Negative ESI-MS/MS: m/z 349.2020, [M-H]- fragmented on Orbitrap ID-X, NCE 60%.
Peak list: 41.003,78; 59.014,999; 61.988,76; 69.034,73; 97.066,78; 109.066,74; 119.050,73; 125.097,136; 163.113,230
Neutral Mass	350.2093
Precursor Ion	C20H29O5-
Fragments	163.113 C11H15O-, 125.097 C8H13O-, 59.014 C2H3O2-
Diagnostic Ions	59.014 = acetate or sugar cross-ring ion
Formula	C20H30O5
Rdbe	6
Class	Fatty Acyls / Eicosanoids
Groups	carboxylic acid; ester; ketone; long alkyl chain
Smiles	C(=CCC)CC1C(=O)C=CC1(CCCCCCCC(=O)O)OC(C)=O
